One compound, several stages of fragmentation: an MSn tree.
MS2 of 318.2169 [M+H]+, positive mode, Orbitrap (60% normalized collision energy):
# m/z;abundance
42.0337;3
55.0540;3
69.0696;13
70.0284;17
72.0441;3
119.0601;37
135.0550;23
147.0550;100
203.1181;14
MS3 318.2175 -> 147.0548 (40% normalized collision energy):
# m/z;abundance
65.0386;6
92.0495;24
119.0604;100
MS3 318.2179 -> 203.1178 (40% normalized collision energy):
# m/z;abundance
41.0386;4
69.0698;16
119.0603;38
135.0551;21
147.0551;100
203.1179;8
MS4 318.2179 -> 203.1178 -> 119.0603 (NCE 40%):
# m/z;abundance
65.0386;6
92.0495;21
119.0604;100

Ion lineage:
C18H28N3O2+ -(C10H21NO)-> C8H7N2O+
C18H28N3O2+ -(C6H13NO)-> C12H15N2O+ -(C5H8O)-> C7H7N2+
MolecularFormula: C18H27N3O2. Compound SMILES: CC1COCCN(C(=O)Nc2ccccc2N2CCCCC2)C1.
